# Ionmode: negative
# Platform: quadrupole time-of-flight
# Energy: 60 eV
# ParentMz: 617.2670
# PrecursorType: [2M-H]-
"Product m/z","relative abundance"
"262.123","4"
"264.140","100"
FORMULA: C19H19NO3
SMILES: O=C(Nc1cccc(C(C)C(=O)O)c1)c1cccc2c1CCC2
NAME: 2-[3-(2,3-dihydro-1H-indene-4-amido)phenyl]propanoic acid
